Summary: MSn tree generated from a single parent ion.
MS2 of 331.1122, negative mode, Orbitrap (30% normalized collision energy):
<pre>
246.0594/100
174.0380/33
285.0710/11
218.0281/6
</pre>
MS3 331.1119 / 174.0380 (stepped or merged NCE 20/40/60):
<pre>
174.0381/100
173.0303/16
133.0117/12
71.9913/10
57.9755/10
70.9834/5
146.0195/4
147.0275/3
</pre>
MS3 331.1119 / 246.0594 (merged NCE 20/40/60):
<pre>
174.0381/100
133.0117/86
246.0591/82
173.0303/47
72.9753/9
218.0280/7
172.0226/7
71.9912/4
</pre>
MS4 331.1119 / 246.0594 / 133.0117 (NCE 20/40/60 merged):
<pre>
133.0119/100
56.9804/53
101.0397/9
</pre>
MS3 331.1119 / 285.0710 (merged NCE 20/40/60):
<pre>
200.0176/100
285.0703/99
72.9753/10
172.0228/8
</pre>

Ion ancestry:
C17H19N2O3S-, minus C7H11NO3 gives C10H8NS-
C17H19N2O3S-, minus C4H7NO gives C13H12NO2S-
C17H19N2O3S-, minus C2H6O gives C15H13N2O2S-
Q: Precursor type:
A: [M-H]-
Q: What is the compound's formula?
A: C17H20N2O3S
Q: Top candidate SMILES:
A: C(CC)NC(=O)Nc1cc(-c2ccccc2)sc1C(=O)OCC
